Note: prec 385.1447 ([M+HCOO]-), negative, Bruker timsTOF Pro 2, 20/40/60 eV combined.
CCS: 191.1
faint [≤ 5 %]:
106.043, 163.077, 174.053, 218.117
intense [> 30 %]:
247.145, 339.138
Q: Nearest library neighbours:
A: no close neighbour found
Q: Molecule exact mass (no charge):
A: 340.1457
Q: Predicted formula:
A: C16H24N2O4S
Q: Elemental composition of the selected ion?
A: C17H25N2O6S-
Q: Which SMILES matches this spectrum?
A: CCS(=O)(=O)N1CCC(NC(=O)c2ccc(C)c(OC)c2)CC1
Q: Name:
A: N-[1-(ethanesulfonyl)piperidin-4-yl]-3-methoxy-4-methylbenzamide
